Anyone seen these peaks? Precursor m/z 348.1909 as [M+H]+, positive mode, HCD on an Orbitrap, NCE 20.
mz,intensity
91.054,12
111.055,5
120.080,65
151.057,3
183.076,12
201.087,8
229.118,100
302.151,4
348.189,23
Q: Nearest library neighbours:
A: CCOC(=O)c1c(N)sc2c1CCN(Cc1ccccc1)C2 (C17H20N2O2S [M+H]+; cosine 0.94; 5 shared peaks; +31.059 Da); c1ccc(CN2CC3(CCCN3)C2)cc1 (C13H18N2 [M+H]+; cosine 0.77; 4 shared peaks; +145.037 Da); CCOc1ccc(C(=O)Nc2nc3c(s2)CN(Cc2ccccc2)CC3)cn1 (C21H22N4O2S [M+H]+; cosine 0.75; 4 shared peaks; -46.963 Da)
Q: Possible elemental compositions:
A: C13H25F4N3O3 (+1.2 ppm), C11H22FN9O3 (+1.9 ppm), C9H24F3N9S (+2.5 ppm), C18H25N3O4 (-2.5 ppm); 17 CHNOPSFCl formulas within 5 ppm
Q: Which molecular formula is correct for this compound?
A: C18H25N3O4
Q: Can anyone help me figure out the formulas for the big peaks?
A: 229.118 C10H17N2O4+; 120.080 C8H10N+; 91.054 C7H7+
Q: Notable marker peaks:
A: 91.054 = benzyl/tropylium
Q: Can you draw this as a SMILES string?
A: CCOC(=O)NN=C1CCN(Cc2ccccc2)CC1C(=O)OCC
